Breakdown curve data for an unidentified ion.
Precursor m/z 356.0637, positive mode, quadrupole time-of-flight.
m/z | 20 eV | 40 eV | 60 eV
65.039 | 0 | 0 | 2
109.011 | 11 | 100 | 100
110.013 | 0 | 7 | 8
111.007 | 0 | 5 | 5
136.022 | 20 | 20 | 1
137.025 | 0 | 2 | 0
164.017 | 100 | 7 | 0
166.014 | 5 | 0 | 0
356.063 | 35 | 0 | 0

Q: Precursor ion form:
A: [M+H]+
Q: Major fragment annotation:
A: 164.017 C8H6NOS+; 136.022 C7H6NS+
Q: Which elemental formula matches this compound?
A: C16H13N5OS2
Q: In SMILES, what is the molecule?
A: Cn1c(SCc2coc(-c3cccs3)n2)nnc1-c1ccncc1
